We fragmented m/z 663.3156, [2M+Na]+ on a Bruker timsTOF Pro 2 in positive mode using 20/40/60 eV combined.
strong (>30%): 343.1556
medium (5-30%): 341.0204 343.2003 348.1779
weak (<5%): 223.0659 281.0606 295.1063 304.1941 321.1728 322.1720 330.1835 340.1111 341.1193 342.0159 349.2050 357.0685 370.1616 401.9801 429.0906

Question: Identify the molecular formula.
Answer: C19H20N4O
